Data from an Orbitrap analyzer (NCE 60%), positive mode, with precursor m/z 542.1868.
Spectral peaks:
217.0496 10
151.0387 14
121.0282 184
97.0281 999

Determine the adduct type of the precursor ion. [M+NH4]+. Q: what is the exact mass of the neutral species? 524.1530. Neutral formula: C24H28O13. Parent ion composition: C24H32NO13+. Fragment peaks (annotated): 121.0282 C7H5O2+, 97.0281 C5H5O2+. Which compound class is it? Organic oxygen compounds > Organooxygen compounds > Carbohydrates and carbohydrate conjugates. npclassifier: Terpenoids / Meroterpenoids. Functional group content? ester; phenol; alcohol; glycoside; benzene ring. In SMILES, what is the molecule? O=C(OCC1(O)COC(OC2C(Oc3ccc(O)cc3)OC(CO)C(O)C2O)C1O)c1ccc(O)cc1.
